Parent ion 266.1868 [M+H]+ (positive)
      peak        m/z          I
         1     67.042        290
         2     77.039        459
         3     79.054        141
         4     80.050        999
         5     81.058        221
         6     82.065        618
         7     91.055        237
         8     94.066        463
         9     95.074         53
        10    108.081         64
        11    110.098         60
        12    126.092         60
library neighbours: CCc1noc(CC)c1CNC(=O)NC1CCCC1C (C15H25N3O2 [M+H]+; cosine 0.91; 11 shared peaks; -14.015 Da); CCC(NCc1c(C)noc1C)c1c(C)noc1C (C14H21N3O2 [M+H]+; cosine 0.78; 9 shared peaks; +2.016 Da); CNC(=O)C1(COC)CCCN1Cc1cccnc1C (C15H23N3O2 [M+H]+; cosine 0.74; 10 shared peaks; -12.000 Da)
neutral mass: 265.1790
formula: C14H23N3O2
fragments: 94.066 C6H8N+, 82.065 C5H8N+, 80.050 C5H6N+
groups: urea
smiles: C(C)c1noc(CC)c1CNC(=O)NC1CC(C)C1
instrument: Bruker timsTOF Pro 2
collision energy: 60 eV
ccs: 167.6
